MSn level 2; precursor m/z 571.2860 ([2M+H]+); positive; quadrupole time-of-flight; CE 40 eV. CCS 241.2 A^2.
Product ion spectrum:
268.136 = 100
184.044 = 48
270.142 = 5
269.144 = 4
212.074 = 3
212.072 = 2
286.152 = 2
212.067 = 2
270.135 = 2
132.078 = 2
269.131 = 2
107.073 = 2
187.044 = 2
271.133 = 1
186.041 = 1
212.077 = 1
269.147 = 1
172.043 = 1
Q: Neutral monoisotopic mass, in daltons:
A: 285.1399
Q: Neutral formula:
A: C14H23NO3S
Q: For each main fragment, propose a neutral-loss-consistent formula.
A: 268.136 C14H22NO2S+; 184.044 C8H10NO2S+
Q: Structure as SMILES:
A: CCC(C)C(C)(O)CNc1ccc(S(C)(=O)=O)cc1
Q: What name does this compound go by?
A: 1-[(4-methanesulfonylphenyl)amino]-2,3-dimethylpentan-2-ol
